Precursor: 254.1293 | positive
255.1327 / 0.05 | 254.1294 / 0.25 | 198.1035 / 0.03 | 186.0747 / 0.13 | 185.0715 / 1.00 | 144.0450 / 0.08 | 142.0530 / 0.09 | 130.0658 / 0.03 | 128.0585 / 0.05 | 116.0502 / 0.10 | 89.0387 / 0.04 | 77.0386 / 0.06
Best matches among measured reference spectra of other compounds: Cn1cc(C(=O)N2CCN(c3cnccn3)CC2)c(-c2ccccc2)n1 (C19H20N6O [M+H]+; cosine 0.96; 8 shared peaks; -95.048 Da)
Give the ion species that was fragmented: [M+H]+
Formulas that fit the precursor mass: C7H17ClFN7 (+0.9 ppm), C15H15N3O (+2.0 ppm), C12H16FN3O2 (-2.5 ppm), C8H12FN9 (+8.1 ppm); 11 CHNOPSFCl formulas within 10 ppm
Deduce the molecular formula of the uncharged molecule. C15H15N3O
Major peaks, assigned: 185.0715 C11H9N2O+, 142.0530 C9H6N2+, 77.0386 C6H5+
Enter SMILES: C#CCN(C)C(=O)c1cn(C)nc1-c1ccccc1
MS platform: Bruker timsTOF Pro 2
CE: stepped 20/40/60 eV
Collision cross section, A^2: 157.8
